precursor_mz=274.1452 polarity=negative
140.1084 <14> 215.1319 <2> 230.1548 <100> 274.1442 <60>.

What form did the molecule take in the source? [M-H]-
Which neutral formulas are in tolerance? C16H21NO3 (+1.2 ppm), C9H21N7OS (-1.3 ppm), C13H22FNO4 (-2.9 ppm), C11H22ClN5O (+4.3 ppm), C10H22N5O2P (+5.0 ppm); 9 CHNOPSFCl formulas within 10 ppm
What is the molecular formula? C16H21NO3
Structural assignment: CN(Cc1ccc(C(=O)O)cc1)C(=O)CCC1CCC1
Instrument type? Bruker timsTOF Pro 2
Which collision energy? 20 eV
Collision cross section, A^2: 180.8
